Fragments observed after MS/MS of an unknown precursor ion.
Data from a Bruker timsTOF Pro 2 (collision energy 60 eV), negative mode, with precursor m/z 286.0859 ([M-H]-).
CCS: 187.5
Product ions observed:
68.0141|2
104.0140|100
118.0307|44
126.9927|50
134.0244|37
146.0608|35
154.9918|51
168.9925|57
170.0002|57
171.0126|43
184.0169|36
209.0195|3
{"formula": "C13H18ClNO4", "smiles": "CCOc1cc(CNCCC(=O)O)cc(Cl)c1OC"}
